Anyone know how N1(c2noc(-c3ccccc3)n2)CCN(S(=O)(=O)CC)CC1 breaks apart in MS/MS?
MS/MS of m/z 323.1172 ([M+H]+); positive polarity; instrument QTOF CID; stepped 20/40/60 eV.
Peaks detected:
(68.0497, 6) C4H6N+;(71.0603, 5);(77.0385, 30) C6H5+;(83.0606, 12) C4H7N2+;(84.0681, 9) C4H8N2+;(85.0761, 4) C4H9N2+;(105.0341, 72);(109.0641, 6);(132.0446, 4);(145.0401, 10) C8H5N2O+;(147.0552, 4) C8H7N2O+;(162.0665, 31) C8H8N3O+;(174.0665, 9) C9H8N3O+;(186.0667, 8) C10H8N3O+;(188.0828, 55) C10H10N3O+;(201.1132, 6) C11H13N4+;(230.1169, 10);(231.1245, 16) C12H15N4O+;(280.1114, 8);(323.1177, 100) C14H19N4O3S+
